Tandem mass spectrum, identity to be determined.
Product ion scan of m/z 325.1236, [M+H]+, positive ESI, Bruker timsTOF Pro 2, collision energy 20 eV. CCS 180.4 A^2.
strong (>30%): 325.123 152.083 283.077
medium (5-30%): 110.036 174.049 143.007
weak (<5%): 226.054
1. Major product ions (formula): 283.077 C12H13ClFN4O+, 174.049 C8H10ClFN+, 152.083 C7H10N3O+, 143.007 C7H5ClF+, 110.036 C4H4N3O+
2. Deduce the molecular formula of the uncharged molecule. C15H18ClFN4O
3. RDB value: 8
4. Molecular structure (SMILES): CC(C)n1cc(NC(=O)N(C)Cc2ccc(Cl)c(F)c2)cn1
